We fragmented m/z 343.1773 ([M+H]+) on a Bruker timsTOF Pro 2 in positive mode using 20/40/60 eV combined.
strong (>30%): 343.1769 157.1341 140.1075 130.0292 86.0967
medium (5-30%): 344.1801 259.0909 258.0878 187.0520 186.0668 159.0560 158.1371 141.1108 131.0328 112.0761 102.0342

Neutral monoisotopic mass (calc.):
342.1692
Neutral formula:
C18H22N4O3
For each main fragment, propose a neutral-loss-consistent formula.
258.0878 C13H12N3O3+, 157.1341 C8H17N2O+, 140.1075 C8H14NO+, 130.0292 C8H4NO+, 86.0967 C5H12N+
Losses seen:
C5H11N (piperidine) to 258.0878
Record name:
2-[(4-cyanophenyl)formamido]-N-[3-oxo-3-(piperidin-1-yl)propyl]acetamide
In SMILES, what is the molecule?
N#Cc1ccc(C(=O)NCC(=O)NCCC(=O)N2CCCCC2)cc1
